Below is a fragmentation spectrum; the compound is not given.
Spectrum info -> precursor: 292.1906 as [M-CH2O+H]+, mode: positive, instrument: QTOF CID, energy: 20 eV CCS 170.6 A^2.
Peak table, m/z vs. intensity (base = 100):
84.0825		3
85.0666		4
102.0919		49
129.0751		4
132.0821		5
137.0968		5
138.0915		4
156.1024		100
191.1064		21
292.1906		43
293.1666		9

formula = C18H27NO4
smiles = COC1CC(CO)N(C(=O)CCOc2cc(C)cc(C)c2C)C1
name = 1-[(2S,4R)-2-(hydroxymethyl)-4-methoxypyrrolidin-1-yl]-3-(2,3,5-trimethylphenoxy)propan-1-one
